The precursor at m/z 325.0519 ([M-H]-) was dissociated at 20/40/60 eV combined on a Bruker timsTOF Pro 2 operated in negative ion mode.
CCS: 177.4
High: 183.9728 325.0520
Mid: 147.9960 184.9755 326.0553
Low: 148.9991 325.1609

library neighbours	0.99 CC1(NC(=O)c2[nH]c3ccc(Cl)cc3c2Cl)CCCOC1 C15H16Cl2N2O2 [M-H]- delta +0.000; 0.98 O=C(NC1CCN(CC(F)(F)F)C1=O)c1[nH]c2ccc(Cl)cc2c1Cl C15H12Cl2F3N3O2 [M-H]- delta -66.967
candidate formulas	C15H16Cl2N2O2 (+0.9 ppm), C21H11ClN2 (-5.8 ppm), C12H16ClFO7 (+7.1 ppm); 103 CHNOPSFCl formulas within 10 ppm
formula	C15H16Cl2N2O2
groups	amide, benzene ring, indole, aryl chloride
smiles	CC1(C)OCCC1NC(=O)c1[nH]c2ccc(Cl)cc2c1Cl
